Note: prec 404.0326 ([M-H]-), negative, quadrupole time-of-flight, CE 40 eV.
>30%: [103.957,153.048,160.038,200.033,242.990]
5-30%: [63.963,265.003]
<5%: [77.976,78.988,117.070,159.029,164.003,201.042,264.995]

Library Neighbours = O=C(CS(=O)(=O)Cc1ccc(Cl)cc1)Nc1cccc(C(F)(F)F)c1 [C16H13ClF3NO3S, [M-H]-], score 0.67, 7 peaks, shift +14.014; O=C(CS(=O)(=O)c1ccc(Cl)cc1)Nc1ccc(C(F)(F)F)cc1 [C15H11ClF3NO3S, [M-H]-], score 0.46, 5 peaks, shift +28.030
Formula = C17H15ClF3NO3S
Smiles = CC(c1ccc(Cl)cc1)S(=O)(=O)CC(=O)Nc1ccc(C(F)(F)F)cc1
